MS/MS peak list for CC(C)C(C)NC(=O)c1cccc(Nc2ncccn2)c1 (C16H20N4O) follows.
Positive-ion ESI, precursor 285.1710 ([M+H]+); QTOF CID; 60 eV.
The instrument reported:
'77.039' '24' <C6H5+>
'79.029' '14' <C4H3N2+>
'90.034' '5' <C6H4N+>
'92.049' '21' <C6H6N+>
'93.057' '26' <C6H7N+>
'102.034' '17' <C7H4N+>
'104.050' '6' <C7H6N+>
'116.050' '15' <C8H6N+>
'118.065' '6' <C8H8N+>
'129.045' '5'
'130.065' '18' <C9H8N+>
'142.053' '7' <C9H6N2+>
'143.061' '32' <C9H7N2+>
'144.059' '12'
'145.076' '7' <C9H9N2+>
'169.064' '16'
'170.072' '100' <C10H8N3+>
'172.087' '23' <C10H10N3+>
